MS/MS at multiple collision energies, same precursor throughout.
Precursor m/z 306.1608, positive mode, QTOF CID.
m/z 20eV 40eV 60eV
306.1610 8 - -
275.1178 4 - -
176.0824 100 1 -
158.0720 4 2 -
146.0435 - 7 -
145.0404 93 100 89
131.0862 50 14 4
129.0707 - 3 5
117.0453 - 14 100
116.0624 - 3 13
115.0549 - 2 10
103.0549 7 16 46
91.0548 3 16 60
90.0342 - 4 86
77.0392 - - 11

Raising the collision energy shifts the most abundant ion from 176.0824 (C9H10N3O+) to 117.0453 (C7H5N2+).
1. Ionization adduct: [M+H]+
2. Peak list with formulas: 176.0824 C9H10N3O+; 145.0404 C8H5N2O+; 131.0862 C10H11+; 117.0453 C7H5N2+; 116.0624 C9H8+; 103.0549 C8H7+; 91.0548 C7H7+; 90.0342 C6H4N+
3. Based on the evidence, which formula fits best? C19H19N3O
4. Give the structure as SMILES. c1n[nH]c2c(C(=O)N(C)CC3(c4ccccc4)CC3)cccc12
5. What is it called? N-methyl-N-[(1-phenylcyclopropyl)methyl]-1H-indazole-7-carboxamide
